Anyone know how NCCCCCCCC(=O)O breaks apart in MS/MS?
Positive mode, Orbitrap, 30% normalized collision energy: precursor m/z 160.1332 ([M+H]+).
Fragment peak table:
Large (above 30% of base peak): 55.0541 [C4H7+] 80.0245 142.1227 [C8H16NO+]. Medium (5-30%): 43.0178 [C2H3O+] 55.0178 [C3H3O+] 69.0697 [C5H9+] 79.0541 [C6H7+] 81.0697 [C6H9+] 83.0854 [C6H11+] 97.1011 [C7H13+] 107.0855 [C8H11+] 124.1121 [C8H14N+].
